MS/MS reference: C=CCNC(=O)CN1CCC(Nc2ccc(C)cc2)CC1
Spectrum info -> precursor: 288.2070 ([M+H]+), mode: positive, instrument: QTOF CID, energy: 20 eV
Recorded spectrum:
181.134 100 = C10H17N2O+ | 96.082 35 = C6H10N+ | 288.207 28 = C17H26N3O+ | 127.088 11 = C6H11N2O+ | 203.155 4 = C13H19N2+ | 160.113 3 = C11H14N+ | 84.081 2 = C5H10N+ | 124.076 2 = C7H10NO+
CCS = 173.1
